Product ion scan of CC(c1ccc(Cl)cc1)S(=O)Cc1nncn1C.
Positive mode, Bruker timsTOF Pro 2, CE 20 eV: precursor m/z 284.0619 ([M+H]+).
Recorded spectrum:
strong (over 30%): m/z 146.039 [C4H8N3OS+]
medium (5 to 30%): m/z 97.064 139.032
weak (up to 5%): m/z 128.028 [C4H6N3S+]
